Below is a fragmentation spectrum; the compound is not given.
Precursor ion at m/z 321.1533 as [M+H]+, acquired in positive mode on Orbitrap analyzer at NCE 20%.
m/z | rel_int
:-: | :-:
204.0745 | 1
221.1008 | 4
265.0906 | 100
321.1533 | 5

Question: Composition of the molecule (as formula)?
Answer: C13H19F3N4O2
Question: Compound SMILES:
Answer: C(=O)(NCc1nnc2n1CC(C(F)(F)F)CC2)OC(C)(C)C
